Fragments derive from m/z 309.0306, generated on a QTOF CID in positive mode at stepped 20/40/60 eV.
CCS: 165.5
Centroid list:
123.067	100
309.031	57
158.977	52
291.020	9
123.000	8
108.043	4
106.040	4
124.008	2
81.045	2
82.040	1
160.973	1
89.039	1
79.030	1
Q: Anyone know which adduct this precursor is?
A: [M+H]+
Q: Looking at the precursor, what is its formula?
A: C13H11Cl2N4O+
Q: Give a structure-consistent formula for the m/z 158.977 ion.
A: C7H5Cl2+
Q: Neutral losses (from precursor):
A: H2O (water) to 291.020
Q: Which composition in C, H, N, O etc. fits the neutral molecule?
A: C13H10Cl2N4O
Q: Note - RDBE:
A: 10
Q: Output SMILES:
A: Cn1cc(C#N)c(NC(=O)Cc2cccc(Cl)c2Cl)n1
